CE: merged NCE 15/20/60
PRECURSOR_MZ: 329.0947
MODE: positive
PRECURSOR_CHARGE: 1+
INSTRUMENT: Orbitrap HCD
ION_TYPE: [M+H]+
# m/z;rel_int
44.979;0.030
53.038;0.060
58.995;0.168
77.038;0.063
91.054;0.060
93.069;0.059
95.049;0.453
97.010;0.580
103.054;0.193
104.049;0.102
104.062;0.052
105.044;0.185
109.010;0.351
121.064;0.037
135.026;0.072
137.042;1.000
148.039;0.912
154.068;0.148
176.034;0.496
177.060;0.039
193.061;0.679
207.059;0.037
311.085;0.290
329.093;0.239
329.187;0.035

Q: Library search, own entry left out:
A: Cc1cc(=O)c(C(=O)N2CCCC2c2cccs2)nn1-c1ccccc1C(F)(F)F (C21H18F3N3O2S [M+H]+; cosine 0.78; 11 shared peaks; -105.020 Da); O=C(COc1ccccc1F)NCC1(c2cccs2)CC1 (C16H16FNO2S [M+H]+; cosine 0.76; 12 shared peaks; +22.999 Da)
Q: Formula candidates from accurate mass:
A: C17H16N2O3S (-2.3 ppm), C10H18F5O4P (+3.5 ppm), C17H13F5O (-3.8 ppm); 41 CHNOPSFCl formulas within 5 ppm
Q: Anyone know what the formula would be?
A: C17H16N2O3S
Q: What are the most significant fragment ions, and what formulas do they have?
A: 311.085 C17H15N2O2S+, 193.061 C9H9N2O3+, 176.034 C9H6NO3+, 148.039 C8H6NO2+, 137.042 C8H9S+, 109.010 C6H5S+, 97.010 C5H5S+, 95.049 C6H7O+
Q: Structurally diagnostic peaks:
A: 77.038 = phenyl
Q: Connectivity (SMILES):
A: O=C(Cn1c(=O)oc2ccccc21)NCC1(c2ccsc2)CC1
